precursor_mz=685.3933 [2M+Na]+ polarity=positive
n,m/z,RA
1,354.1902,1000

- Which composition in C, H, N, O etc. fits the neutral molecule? C17H25N5O2
- Fragment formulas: 354.1902 C17H25N5NaO2+
- Which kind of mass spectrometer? Bruker timsTOF Pro 2
- Collision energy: 40 eV
- Collision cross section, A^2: 265.1
